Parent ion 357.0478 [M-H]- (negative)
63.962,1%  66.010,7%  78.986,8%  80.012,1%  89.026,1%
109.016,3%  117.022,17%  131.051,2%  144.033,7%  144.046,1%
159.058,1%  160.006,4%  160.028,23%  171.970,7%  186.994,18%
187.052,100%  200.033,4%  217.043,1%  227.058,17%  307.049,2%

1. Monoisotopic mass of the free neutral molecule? 358.0547
2. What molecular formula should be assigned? C13H12F2N4O4S
3. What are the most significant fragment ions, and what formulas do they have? 227.058 C11H7N4O2-; 186.994 C4H3N4O3S-; 109.016 C3HN4O-; 78.986 CH3O2S-; 66.010 C2N3-
4. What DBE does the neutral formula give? 9
5. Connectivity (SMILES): CS(=O)(=O)c1nnc(NC(=O)c2ccc(OC3CC3(F)F)cc2)[nH]1
6. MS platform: Bruker timsTOF Pro 2
7. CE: 60 eV
8. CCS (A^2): 185.0
